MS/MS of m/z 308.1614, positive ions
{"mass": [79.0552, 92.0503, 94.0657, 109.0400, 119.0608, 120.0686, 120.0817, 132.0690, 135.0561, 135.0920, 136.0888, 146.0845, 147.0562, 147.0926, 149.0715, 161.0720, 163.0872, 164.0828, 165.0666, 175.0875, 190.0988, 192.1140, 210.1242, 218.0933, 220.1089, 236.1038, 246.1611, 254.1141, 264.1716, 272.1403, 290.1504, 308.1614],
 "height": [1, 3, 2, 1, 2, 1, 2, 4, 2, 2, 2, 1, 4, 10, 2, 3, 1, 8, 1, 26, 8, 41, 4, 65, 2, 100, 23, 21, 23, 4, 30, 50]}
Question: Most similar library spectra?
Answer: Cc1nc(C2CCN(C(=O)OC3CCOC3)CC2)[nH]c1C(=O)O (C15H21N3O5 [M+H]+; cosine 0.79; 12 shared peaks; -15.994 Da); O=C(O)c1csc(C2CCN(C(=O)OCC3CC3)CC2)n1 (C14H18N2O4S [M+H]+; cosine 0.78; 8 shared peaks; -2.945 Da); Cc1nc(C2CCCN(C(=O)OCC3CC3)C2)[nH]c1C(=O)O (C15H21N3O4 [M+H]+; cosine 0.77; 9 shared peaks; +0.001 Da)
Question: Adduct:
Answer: [M+H]+
Question: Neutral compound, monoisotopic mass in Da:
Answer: 307.1532
Question: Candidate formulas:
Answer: C15H21N3O4 (+3.0 ppm), C13H23F2N3OS (+3.7 ppm), C9H22N7O3P (+6.3 ppm), C15H24ClF2NO (+8.7 ppm), C10H19F2N7O2 (-8.8 ppm); 22 CHNOPSFCl formulas within 10 ppm
Question: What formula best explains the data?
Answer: C15H21N3O4
Question: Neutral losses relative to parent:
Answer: H2O (water) to 290.1504
Question: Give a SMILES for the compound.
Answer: C(OC(=O)N1CCC(c2nc(C)c(C(=O)O)[nH]2)CC1)C1CC1
Question: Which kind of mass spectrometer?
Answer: Bruker timsTOF Pro 2
Question: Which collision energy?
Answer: stepped 20/40/60 eV
Question: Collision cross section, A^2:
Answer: 173.2
